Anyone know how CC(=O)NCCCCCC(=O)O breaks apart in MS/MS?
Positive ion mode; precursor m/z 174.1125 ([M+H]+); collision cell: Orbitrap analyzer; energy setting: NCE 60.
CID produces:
41.0387 33 [C3H5+]; 43.0179 20 [C2H3O+]; 44.0132 38 [CH2NO+]; 55.0543 29 [C4H7+]; 69.0699 58 [C5H9+]; 79.0543 56 [C6H7+]; 96.0810 26 [C6H10N+]; 114.0917 100 [C6H12NO+]
